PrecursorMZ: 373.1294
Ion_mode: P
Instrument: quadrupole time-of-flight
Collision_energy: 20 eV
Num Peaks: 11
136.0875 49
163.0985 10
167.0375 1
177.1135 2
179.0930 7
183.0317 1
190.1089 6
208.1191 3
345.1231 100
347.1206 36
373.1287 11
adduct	[M+H]+
candidate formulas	C12H18FN8O3P (-0.6 ppm), C16H17ClN8O (+2.0 ppm), C14H13FN10O2 (+3.8 ppm), C17H22ClFN2O4 (-8.3 ppm), C15H22FN4O2PS (+9.7 ppm); 116 CHNOPSFCl formulas within 10 ppm
formula	C16H17ClN8O
fragments	179.0930 C8H11N4O+; 163.0985 C8H11N4+; 136.0875 C7H10N3+
smiles	n1c(C)nc2n1CC(NC(=O)Cn1nnc(-c3ccc(Cl)cc3)n1)CC2
